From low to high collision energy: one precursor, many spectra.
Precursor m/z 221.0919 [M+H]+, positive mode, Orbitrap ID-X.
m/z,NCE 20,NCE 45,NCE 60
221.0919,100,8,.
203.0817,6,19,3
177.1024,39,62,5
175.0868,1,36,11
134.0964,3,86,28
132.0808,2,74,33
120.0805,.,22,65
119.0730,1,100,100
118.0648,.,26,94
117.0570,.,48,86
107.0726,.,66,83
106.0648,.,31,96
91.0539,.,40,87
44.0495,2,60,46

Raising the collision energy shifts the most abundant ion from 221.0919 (C11H13N2O3+) to 119.0730 (C8H9N+).
Annotate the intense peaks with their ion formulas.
203.0817 C11H11N2O2+, 177.1024 C10H13N2O+, 175.0868 C10H11N2O+, 134.0964 C9H12N+, 132.0808 C9H10N+, 120.0805 C8H10N+, 119.0730 C8H9N+, 118.0648 C8H8N+
Identify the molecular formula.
C11H12N2O3
Deduced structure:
Cc1cc(C(=O)O)ccc1N1CCNC1=O
Compound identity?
3-methyl-4-(2-oxoimidazolidin-1-yl)benzoic acid
